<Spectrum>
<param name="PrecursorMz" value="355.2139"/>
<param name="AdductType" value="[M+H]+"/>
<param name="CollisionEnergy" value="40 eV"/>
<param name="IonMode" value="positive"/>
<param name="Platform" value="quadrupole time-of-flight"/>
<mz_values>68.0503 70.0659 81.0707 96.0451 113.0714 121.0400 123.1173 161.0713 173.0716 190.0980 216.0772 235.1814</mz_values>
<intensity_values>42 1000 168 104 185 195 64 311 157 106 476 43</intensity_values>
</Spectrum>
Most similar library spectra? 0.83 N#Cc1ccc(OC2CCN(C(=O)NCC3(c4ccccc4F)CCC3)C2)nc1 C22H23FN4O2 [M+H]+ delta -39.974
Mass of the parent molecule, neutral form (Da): 354.2056
Candidate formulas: C17H27FN4O3 (-0.3 ppm), C20H26N4O2 (+3.0 ppm), C14H31ClN4O4 (+9.1 ppm), C14H31FN4O3S (-9.8 ppm); 38 CHNOPSFCl formulas within 10 ppm
Based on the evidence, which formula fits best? C20H26N4O2
Informative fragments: 70.0659 = pyrrolinium (proline/pyrrolidine immonium)
Canonical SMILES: N#Cc1ccc(OC2CCN(C(=O)NC3CCC4CCCC4C3)C2)nc1
